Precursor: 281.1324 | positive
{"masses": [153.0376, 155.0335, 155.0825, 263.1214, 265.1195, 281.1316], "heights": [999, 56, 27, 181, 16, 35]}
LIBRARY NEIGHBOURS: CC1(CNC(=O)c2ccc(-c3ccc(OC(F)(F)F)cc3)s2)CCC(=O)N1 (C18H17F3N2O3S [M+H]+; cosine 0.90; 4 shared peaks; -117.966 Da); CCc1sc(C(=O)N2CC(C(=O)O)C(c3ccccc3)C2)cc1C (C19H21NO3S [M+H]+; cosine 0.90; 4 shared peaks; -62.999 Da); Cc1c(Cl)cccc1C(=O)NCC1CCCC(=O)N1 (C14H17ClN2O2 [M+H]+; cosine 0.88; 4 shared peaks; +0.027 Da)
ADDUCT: [M+H]+
FORMULA: C14H20N2O2S
FRAGMENTS: 263.1214 C14H19N2OS+, 153.0376 C8H9OS+
GROUPS: amide; lactam; thiophene
NAME: 5-ethyl-4-methyl-N-(7-oxoazepan-4-yl)thiophene-2-carboxamide
SMILES: CCc1sc(C(=O)NC2CCNC(=O)CC2)cc1C
INSTRUMENT: Bruker timsTOF Pro 2
COLLISION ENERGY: 20 eV
CCS: 170.7
